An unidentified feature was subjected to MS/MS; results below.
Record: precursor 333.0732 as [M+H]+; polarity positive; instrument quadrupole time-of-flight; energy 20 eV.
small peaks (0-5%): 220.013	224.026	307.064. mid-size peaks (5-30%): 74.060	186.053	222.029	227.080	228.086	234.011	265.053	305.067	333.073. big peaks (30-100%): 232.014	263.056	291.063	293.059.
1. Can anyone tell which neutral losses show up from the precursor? C2H2O (ketene) to 291.063
2. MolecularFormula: C13H12ClF3N4O
3. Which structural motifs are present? amide, benzene ring, trifluoromethyl, aryl chloride
4. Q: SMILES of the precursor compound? CC(=O)N(C)Cc1cn(-c2cc(C(F)(F)F)ccc2Cl)nn1
